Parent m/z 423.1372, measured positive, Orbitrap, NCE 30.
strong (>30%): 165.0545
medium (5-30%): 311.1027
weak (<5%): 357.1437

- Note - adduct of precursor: [M+H]+
- Which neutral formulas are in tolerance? C23H22N2O4S (-0.2 ppm), C15H30Cl2FN2O4P (-1.2 ppm), C25H23ClO4 (+3.4 ppm), C13H23N6O8P (-3.7 ppm); 115 CHNOPSFCl formulas within 5 ppm
- Which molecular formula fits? C23H22N2O4S
- Which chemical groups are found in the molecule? amide, methoxy, benzene ring, thiophene
- Predicted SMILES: COc1cccc(C(=O)Nc2ccc3c(c2)N(C(=O)c2cccs2)CCC3)c1OC
